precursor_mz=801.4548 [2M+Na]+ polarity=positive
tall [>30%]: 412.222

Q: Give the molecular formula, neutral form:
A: C21H31N3O4
Q: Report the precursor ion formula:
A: C42H62N6NaO8+
Q: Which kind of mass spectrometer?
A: Bruker timsTOF Pro 2
Q: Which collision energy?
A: 20 eV
Q: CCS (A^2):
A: 272.5
